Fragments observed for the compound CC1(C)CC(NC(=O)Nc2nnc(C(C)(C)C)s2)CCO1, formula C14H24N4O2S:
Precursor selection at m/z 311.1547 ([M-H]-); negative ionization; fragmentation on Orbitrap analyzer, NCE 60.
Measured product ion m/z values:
41.0141 38 "CHN2-"
45.9752 2
57.9752 87
72.9861 100
156.0596 48 "C6H10N3S-"
183.0119 18
